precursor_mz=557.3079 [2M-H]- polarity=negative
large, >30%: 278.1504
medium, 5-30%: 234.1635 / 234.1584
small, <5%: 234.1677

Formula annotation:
C14H21N3O3
Major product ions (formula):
278.1504 C14H20N3O3-; 234.1635 C13H20N3O-
Degree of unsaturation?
6
Structure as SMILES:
Cc1c(C(=O)N2CCC(C(=O)O)C2)cnn1C(C)(C)C
Instrument:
Bruker timsTOF Pro 2
Energy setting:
40 eV
Collision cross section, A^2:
234.8
